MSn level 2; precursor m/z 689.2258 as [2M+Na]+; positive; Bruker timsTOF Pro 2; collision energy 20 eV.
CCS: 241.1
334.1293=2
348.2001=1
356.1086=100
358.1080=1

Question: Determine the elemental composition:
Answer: C15H18F3NO4
